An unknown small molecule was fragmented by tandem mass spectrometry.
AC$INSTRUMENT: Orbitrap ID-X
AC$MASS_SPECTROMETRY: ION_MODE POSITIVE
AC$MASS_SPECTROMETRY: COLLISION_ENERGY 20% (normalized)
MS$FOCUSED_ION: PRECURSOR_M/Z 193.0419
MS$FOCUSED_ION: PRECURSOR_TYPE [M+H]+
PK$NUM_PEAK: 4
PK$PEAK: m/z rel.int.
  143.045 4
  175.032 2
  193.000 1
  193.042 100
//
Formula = C6H6F2N2O3
Smiles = Cn1nc(C(=O)O)cc1OC(F)F
Name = 5-(difluoromethoxy)-1-methyl-1H-pyrazole-3-carboxylic acid
